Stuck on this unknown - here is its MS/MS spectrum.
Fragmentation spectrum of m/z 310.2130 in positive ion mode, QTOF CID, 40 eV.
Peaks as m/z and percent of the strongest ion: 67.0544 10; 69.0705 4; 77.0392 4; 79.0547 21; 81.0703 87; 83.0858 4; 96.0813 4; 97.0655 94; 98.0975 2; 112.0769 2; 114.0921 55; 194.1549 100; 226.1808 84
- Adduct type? [M+H]+
- Formula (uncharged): C16H27N3O3
- Structure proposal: COC1CCC(NC(c2nc(C)no2)C2CCOCC2)CC1
- Molecule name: 4-methoxy-N-[(3-methyl-1,2,4-oxadiazol-5-yl)(oxan-4-yl)methyl]cyclohexan-1-amine
